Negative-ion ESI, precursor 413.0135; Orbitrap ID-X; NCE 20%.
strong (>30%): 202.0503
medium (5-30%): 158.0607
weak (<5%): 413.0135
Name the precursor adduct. [M-H]-. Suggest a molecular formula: C19H15BrN2O4. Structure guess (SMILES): O(CC(=O)Nc1cccc(Br)c1)C(=O)c1cc(C(C)=O)n2ccccc12.
